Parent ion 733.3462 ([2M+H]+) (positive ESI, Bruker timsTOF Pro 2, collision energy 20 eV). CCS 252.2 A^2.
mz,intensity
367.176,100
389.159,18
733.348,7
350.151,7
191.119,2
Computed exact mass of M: 366.1692
What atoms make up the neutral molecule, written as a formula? C20H22N4O3
How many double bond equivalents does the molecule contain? 12
Contained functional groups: amide, urea, benzene ring
Write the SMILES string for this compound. CC(=O)Nc1cccc2c1CCN(C(=O)Nc1ccc(C)c(C(N)=O)c1)C2
What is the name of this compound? N-(3-carbamoyl-4-methylphenyl)-5-acetamido-1,2,3,4-tetrahydroisoquinoline-2-carboxamide
